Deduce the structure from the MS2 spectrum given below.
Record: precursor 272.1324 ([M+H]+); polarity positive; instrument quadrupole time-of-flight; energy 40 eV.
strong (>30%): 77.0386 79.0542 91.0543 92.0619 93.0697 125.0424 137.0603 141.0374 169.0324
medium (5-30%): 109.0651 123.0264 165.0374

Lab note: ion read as [M+H]+, so M = 272.1324 - 1.0073 = 271.1251 Da.
Entry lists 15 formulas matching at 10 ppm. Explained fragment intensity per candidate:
C11H15F2N5O +2.4 ppm, 56%
C13H21NO3S +3.4 ppm, 100%
C11H18FN5S -5.8 ppm, 56%
m/z 125.0424 is explained by C13H21NO3S as C7H9S+; no subformula of C11H15F2N5O matches it.
Top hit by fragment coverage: C13H21NO3S [+3.4 ppm, RDBE 4]
Fragment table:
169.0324 C8H9O2S+, loss of C5H13NO
165.0374 C9H9OS+, loss of C4H13NO2
141.0374 C7H9OS+, loss of C6H13NO2
125.0424 C7H9S+, loss of C6H13NO3
123.0264 C7H7S+, loss of C6H15NO3
93.0697 C7H9+, loss of C6H13NO3S
92.0619 C7H8+, loss of C6H14NO3S
91.0543 C7H7+, loss of C6H15NO3S
77.0386 C6H5+, loss of C7H17NO3S; phenyl
Annotation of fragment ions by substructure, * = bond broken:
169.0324 *c1cc(C)c(C)cc1S(*)(=O)=O
These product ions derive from CCCOc1cc(C)c(C)cc1S(=O)(=O)N(C)C, molecular formula C13H21NO3S.
